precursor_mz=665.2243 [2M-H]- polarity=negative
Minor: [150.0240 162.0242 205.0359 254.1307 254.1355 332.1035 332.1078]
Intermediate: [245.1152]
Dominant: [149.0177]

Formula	C16H19N3O3S
Smiles	O=C(NC(C(=O)O)C1CCCCC1)c1ccc(-c2cc[nH]n2)s1
Name	2-cyclohexyl-2-{[5-(1H-pyrazol-3-yl)thiophen-2-yl]formamido}acetic acid
Instrument	Bruker timsTOF Pro 2
Collision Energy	60 eV
Ccs	256.3
